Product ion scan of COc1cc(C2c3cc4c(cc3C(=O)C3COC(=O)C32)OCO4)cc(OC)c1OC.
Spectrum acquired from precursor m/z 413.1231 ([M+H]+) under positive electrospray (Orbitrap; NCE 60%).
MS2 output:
115.0546 47
131.0497 87
143.0496 70
159.0447 39
189.0556 100
217.0509 33
